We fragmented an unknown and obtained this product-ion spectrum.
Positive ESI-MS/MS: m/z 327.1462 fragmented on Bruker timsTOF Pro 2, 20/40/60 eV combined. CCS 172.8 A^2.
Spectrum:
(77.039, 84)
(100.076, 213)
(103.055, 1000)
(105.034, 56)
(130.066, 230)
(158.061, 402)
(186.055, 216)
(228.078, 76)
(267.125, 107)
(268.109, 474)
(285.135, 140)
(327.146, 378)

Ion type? [M+H]+. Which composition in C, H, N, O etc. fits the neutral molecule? C17H18N4O3. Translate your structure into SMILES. CC(=O)NC(C)(C)c1noc(Cc2coc(-c3ccccc3)n2)n1.
